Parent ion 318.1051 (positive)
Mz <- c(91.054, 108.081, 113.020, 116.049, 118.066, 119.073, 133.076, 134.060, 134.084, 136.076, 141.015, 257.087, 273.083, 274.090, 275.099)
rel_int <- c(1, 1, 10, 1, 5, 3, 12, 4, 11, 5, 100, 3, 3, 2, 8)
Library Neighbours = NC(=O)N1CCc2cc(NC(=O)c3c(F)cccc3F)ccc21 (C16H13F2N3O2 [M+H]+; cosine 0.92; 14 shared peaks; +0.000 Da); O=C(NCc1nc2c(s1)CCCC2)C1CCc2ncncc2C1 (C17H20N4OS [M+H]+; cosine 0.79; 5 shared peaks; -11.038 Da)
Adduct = [M+H]+
Formula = C16H13F2N3O2
Smiles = NC(=O)N1CCc2cc(NC(=O)c3ccc(F)c(F)c3)ccc21
Instrument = Bruker timsTOF Pro 2
Collision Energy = 40 eV
Ccs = 178.3
